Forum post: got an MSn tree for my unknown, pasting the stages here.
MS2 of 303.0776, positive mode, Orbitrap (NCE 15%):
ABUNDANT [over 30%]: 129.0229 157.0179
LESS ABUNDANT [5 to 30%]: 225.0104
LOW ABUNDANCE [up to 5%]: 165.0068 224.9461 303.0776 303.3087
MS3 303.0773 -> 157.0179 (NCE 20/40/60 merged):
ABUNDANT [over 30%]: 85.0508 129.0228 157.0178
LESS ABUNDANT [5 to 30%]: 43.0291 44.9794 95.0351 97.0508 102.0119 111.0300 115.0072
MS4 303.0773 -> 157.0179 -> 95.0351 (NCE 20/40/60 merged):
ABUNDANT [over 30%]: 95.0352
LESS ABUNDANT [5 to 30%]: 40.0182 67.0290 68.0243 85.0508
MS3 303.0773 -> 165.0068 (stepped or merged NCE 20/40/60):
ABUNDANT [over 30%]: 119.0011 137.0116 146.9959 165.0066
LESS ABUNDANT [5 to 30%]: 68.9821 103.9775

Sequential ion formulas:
C11H11N8OS+ -(C7H6N4)-> C4H5N4OS+ -(CH2OS)-> C3H3N4+
- Which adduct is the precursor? [M+H]+
- Provide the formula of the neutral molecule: C11H10N8OS
- Proposed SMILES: O=C(CSc1nnnn1-c1ccccc1)Nc1ncn[nH]1
